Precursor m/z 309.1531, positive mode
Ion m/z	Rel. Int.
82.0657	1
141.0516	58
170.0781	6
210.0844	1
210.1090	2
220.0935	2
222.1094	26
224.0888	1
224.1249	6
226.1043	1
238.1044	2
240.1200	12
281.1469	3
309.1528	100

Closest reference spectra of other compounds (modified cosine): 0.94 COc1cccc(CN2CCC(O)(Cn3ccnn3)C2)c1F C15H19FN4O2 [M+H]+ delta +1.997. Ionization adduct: [M+H]+. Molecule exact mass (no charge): 308.1449. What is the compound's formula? C15H18F2N4O. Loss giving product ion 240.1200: C2H3N3. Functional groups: alcohol, tertiary amine, benzene ring, pyrrolidine, aryl fluoride. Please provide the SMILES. Fc1c(C)ccc(F)c1CN1CCC(O)(Cn2ccnn2)C1. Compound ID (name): 1-[(2,6-difluoro-3-methylphenyl)methyl]-3-[(1H-1,2,3-triazol-1-yl)methyl]pyrrolidin-3-ol. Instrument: Bruker timsTOF Pro 2. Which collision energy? 20 eV. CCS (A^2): 165.6.
